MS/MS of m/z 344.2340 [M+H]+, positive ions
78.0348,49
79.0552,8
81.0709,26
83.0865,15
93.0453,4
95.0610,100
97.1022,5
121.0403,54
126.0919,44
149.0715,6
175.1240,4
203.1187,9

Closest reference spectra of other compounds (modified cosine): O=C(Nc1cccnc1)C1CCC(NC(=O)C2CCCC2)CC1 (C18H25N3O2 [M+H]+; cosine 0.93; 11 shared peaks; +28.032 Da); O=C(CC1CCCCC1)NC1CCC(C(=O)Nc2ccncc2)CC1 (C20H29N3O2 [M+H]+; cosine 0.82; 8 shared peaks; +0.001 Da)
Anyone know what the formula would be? C20H29N3O2
Can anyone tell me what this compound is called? 4-(2-cyclohexylacetamido)-N-(pyridin-3-yl)cyclohexane-1-carboxamide
Propose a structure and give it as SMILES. O=C(CC1CCCCC1)NC1CCC(C(=O)Nc2cccnc2)CC1
Instrument: Bruker timsTOF Pro 2
CE: 60 eV
Collision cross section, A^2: 192.2
